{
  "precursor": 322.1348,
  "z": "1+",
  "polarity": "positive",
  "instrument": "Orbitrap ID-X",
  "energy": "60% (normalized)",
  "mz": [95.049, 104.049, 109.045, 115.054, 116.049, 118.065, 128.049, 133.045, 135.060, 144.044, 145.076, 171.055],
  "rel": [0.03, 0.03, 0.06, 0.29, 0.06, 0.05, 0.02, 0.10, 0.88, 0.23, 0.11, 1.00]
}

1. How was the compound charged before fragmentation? [M+H]+
2. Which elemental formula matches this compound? C19H16FN3O
3. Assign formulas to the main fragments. 171.055 C10H7N2O+, 145.076 C9H9N2+, 144.044 C9H6NO+, 135.060 C9H8F+, 115.054 C9H7+
4. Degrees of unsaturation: 13
5. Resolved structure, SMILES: O=C(NC1CCc2ccc(F)cc21)c1cn[nH]c1-c1ccccc1
